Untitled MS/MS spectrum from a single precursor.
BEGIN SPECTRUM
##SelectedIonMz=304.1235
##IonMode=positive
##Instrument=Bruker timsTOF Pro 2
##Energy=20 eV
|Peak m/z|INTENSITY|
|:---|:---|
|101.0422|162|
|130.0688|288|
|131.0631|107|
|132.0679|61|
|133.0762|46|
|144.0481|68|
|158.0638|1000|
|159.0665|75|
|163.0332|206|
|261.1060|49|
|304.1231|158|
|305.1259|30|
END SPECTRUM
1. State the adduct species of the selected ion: [M+H]+
2. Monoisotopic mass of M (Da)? 303.1154
3. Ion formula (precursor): C14H18N5OS+
4. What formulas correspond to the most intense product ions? 158.0638 C7H12NOS+, 144.0481 C6H10NOS+, 130.0688 C6H12NS+, 101.0422 C5H9S+
5. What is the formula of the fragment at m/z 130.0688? C6H12NS+
6. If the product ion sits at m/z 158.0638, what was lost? C7H6N4
7. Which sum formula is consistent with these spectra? C14H17N5OS
8. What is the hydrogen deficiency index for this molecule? 9
9. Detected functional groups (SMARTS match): lactam, thioether, benzene ring
10. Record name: 3-{[(1-phenyl-1H-1,2,3,4-tetrazol-5-yl)methyl]sulfanyl}azepan-2-one
11. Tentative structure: O=C1NCCCCC1SCc1nnnn1-c1ccccc1
